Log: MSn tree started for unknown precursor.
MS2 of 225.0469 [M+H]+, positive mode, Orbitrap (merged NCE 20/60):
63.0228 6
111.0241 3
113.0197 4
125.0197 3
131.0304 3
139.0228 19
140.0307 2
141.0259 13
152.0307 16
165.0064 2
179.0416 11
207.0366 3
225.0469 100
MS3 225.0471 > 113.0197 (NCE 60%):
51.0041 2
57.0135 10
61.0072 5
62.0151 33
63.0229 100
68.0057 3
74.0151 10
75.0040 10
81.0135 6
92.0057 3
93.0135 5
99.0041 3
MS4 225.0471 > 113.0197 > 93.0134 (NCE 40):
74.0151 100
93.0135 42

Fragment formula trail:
C10H7F2N2O2+ -(C4H4N2O2)-> C6H3F2+ -(FH)-> C6H2F+
Which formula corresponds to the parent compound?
C10H6F2N2O2
Library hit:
1-(2,6-difluorophenyl)-1H-pyrazole-3-carboxylic acid
Connectivity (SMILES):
c1(F)cccc(F)c1-n1ccc(C(=O)O)n1
